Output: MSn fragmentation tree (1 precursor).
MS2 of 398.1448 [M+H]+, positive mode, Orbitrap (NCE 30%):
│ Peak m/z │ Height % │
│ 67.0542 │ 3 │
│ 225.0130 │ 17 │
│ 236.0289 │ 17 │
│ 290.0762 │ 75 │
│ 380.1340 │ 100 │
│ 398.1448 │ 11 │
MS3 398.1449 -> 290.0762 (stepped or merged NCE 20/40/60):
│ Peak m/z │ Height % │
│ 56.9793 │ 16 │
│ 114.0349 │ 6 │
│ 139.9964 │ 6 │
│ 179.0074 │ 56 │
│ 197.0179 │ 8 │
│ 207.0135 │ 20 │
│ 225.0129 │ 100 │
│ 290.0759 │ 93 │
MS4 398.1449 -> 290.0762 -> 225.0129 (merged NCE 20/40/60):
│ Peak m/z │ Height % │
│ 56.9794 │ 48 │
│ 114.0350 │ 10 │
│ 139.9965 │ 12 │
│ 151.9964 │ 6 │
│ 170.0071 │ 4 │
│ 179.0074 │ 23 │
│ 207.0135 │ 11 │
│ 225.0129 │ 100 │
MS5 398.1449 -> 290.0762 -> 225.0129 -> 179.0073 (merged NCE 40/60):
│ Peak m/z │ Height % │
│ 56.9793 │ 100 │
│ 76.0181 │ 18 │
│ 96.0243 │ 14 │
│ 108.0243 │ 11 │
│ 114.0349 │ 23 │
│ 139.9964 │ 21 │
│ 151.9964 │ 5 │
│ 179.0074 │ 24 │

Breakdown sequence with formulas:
C20H21FN5OS+ -(C6H8N2)-> C14H13FN3OS+ -(C2H8FN)-> C12H5N2OS+
Which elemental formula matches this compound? C20H20FN5OS
Structural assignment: Cc1cccc(NCC2CCCN2C(=O)c2csc(-c3ncccc3F)n2)n1
